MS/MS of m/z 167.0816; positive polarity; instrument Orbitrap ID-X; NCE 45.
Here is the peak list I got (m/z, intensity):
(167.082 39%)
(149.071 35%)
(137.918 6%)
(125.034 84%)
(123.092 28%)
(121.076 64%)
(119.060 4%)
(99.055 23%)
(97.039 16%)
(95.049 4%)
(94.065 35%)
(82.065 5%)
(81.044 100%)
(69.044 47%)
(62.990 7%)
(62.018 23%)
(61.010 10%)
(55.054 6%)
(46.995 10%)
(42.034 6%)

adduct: [M+H]+
neutral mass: 166.0742
precursor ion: C8H11N2O2+
fragments: 149.071 C8H9N2O+; 125.034 C5H5N2O2+; 121.076 C7H9N2+; 81.044 C4H5N2+; 69.044 C3H5N2+
neutral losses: H2O (water) to 149.071, CH2O2 (formic acid (or H2O + CO)) to 121.076
formula: C8H10N2O2
rdbe: 5
groups: carboxylic acid, pyrazole
smiles: O=C(O)c1cnn2c1CCCC2
